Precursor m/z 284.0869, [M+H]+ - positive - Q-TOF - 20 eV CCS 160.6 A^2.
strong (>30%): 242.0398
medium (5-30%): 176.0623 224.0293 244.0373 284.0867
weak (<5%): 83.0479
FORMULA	C12H14FN3O2S
GROUPS	sulfonamide, benzene ring, pyrazole, aryl fluoride
SMILES	CC(C)n1nccc1NS(=O)(=O)c1cccc(F)c1
